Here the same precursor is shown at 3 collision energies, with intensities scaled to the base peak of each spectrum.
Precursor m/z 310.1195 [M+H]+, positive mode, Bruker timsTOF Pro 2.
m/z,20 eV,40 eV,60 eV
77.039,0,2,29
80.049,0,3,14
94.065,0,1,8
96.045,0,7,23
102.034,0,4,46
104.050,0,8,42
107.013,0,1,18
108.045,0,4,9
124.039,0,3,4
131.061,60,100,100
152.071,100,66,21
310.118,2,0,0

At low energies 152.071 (C8H10NO2+) dominates the spectrum; 131.061 (C8H7N2+) does so at high energies.
Major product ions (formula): 152.071 C8H10NO2+, 131.061 C8H7N2+, 107.013 C6H3O2+, 104.050 C7H6N+, 102.034 C7H4N+, 96.045 C5H6NO+, 80.049 C5H6N+, 77.039 C6H5+
Which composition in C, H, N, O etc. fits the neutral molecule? C17H15N3O3
SMILES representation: N#Cc1cccc(NCC(=O)Nc2ccc3c(c2)OCCO3)c1
